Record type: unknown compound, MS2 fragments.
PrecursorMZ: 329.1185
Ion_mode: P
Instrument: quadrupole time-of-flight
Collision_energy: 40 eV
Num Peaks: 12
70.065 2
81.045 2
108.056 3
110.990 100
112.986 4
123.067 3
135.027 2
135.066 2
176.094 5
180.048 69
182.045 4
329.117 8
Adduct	[M+H]+
Neutral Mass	328.1106
Formula	C15H16N6OS
Rdbe	11
Smiles	Cc1nc2cncc(N3CCN(C(=O)c4cccs4)CC3)n2n1
